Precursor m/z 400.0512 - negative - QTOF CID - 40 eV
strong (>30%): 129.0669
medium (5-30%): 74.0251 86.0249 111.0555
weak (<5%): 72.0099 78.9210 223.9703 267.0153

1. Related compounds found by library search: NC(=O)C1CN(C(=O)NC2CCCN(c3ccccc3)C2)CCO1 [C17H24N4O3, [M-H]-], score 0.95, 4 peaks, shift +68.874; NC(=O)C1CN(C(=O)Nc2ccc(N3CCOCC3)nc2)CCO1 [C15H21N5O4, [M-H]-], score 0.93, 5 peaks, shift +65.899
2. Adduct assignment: [M+HCOO]-
3. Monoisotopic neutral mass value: 355.0532
4. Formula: C14H18BrN3O3
5. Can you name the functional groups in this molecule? amide, urea, benzene ring, morpholine, aryl bromide
6. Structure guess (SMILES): CC(NC(=O)N1CCOC(C(N)=O)C1)c1ccc(Br)cc1
7. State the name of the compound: N4-[(1R)-1-(4-bromophenyl)ethyl]morpholine-2,4-dicarboxamide
